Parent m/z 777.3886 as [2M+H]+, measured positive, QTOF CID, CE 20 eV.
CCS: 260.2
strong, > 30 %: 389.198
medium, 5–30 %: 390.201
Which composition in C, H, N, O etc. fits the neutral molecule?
C23H24N4O2
Which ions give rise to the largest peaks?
389.198 C23H25N4O2+
